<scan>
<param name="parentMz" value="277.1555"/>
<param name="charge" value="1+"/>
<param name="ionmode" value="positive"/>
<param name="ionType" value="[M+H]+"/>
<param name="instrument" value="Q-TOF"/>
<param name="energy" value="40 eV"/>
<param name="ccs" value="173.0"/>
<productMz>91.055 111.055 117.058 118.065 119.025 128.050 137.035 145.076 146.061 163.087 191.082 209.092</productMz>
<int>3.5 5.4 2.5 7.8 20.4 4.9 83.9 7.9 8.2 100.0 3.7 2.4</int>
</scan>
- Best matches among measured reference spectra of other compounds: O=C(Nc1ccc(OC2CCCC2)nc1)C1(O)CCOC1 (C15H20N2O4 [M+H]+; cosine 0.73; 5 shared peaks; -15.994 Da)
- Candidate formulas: C15H20N2O3 (+3.0 ppm), C13H17FN6 (-6.0 ppm), C10H20F4N2O2 (+7.7 ppm); 14 CHNOPSFCl formulas within 10 ppm
- Formula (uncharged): C15H20N2O3
- Resolved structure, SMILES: C1CCCC1Oc1ccc(NC(=O)C(O)C2CC2)cn1
